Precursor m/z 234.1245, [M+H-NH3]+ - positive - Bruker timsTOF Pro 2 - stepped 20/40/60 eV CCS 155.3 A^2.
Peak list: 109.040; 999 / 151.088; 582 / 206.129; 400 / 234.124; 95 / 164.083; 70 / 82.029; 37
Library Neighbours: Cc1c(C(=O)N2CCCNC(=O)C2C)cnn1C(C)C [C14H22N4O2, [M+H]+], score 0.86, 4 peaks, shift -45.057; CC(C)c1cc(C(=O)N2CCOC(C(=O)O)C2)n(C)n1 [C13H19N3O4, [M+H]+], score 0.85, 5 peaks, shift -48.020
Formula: C12H18N4O2
Fragments: 206.129 C11H16N3O+, 164.083 C8H10N3O+, 151.088 C8H11N2O+, 109.040 C5H5N2O+, 82.029 C4H4NO+
Rdbe: 6
Groups: amide; pyrazole
Smiles: Cc1c(C(=O)NC2(C(N)=O)CC2)cnn1C(C)C
Name: N-(1-carbamoylcyclopropyl)-5-methyl-1-(propan-2-yl)-1H-pyrazole-4-carboxamide
